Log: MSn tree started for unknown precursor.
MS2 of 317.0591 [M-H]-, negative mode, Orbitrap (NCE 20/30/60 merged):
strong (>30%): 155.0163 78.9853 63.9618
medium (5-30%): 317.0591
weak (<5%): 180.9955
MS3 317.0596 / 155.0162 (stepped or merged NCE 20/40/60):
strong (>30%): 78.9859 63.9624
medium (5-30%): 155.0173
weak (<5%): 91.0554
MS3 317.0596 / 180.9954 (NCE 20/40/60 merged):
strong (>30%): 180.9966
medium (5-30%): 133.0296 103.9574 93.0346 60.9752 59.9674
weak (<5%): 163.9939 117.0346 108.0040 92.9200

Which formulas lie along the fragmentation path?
C15H13N2O4S-, minus C8H6N2O2 gives C7H7O2S-
C15H13N2O4S-, minus C7H8N2O gives C8H5O3S-
Predicted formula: C15H14N2O4S. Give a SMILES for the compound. Cc1oc(NC(=O)CS(=O)(=O)c2ccccc2)c(C#N)c1C.
